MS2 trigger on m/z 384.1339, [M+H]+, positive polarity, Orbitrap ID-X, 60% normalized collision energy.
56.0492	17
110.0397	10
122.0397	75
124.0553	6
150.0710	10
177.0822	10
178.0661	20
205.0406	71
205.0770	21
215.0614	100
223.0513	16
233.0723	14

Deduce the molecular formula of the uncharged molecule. C20H18FN3O4. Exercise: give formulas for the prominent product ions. 215.0614 C12H8FN2O+, 205.0770 C11H10FN2O+, 205.0406 C10H6FN2O2+. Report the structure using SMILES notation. CCOc1cn(-c2ccc(F)cc2)nc1C(=O)Nc1ccc2c(c1)OCCO2.
